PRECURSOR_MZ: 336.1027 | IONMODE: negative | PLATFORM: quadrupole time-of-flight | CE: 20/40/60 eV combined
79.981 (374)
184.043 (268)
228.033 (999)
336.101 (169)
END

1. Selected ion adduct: [M-H]-
2. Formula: C15H19N3O4S
3. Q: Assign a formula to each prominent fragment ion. 228.033 C9H10NO4S-, 184.043 C8H10NO2S-, 79.981 H2NO2S-
4. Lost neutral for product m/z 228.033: C6H8N2
5. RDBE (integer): 8
6. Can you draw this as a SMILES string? c1c(CC)n[nH]c1CNS(=O)(=O)c1cc(C(=O)O)cc(C)c1C
